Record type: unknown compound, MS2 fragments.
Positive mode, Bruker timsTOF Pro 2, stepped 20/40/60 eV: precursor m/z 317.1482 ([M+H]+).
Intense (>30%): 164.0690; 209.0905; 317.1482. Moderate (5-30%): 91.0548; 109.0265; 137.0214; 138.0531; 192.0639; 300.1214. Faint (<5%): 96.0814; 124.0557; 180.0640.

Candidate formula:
C15H19F3N2O2
Identify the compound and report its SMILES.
Cc1cccc(OCCN2CC(C(N)=O)C(C(F)(F)F)C2)c1
